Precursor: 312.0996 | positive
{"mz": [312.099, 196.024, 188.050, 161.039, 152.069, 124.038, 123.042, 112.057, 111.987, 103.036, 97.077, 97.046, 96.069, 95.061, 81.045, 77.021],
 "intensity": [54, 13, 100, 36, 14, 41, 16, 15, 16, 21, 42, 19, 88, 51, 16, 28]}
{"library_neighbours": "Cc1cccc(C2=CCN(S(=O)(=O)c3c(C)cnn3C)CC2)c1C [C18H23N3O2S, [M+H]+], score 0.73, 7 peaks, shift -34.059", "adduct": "[M+H]+", "candidate_formulas": "C11H16F3N3O2S (+2.5 ppm), C9H19ClN5O3P (+3.0 ppm), C16H13N3O4 (+5.5 ppm), C11H11F2N7O2 (-6.1 ppm), C8H12F3N7O3 (-9.8 ppm); 48 CHNOPSFCl formulas within 10 ppm", "formula": "C11H16F3N3O2S", "precursor_ion": "C11H17F3N3O2S+", "fragments": "188.050 C6H10N3O2S+, 161.039 C5H9N2O2S+, 152.069 C6H9F3N+, 123.042 C5H6F3+, 103.036 C5H5F2+, 97.077 C5H9N2+, 96.069 C5H8N2+, 77.021 C3H3F2+", "groups": "sulfonamide; pyrazole; trifluoromethyl", "smiles": "Cc1cnn(C)c1S(=O)(=O)N1CC(C)(CC(F)(F)F)C1", "name": "1,4-dimethyl-5-{[3-methyl-3-(2,2,2-trifluoroethyl)azetidin-1-yl]sulfonyl}-1H-pyrazole", "instrument": "Bruker timsTOF Pro 2", "collision_energy": "40 eV", "ccs": "162.1"}
